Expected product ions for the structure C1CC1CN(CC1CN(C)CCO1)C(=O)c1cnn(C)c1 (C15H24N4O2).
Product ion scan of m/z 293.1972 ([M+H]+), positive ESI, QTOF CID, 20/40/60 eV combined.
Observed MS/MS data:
82.0292:2[C4H4NO+] 109.0399:100[C5H5N2O+] 112.0760:4[C6H10NO+] 114.0916:9[C6H12NO+] 168.1385:2[C10H18NO+] 239.1505:20[C11H19N4O2+] 293.1975:48[C15H25N4O2+]
CCS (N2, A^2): 169.4
